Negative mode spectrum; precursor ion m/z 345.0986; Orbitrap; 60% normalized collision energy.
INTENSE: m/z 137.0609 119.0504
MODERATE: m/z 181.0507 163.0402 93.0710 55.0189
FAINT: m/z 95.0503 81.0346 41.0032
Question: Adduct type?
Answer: [M-H]-
Question: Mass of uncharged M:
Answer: 346.1053
Question: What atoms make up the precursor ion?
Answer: C18H17O7-
Question: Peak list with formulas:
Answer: 181.0507 C9H9O4-; 163.0402 C9H7O3-; 137.0609 C8H9O2-; 119.0504 C8H7O-; 93.0710 C7H9-
Question: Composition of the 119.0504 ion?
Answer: C8H7O-
Question: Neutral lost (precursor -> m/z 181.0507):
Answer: C9H8O3
Question: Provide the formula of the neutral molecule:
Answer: C18H18O7
Question: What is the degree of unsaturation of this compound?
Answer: 10
Question: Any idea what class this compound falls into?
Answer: Depsides and depsidones
Question: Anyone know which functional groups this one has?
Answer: carboxylic acid; ester; phenol; benzene ring
Question: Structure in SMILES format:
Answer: Cc1cc(C(=O)Oc2c(C)cc(C(=O)O)c(O)c2C)c(O)c(C)c1O
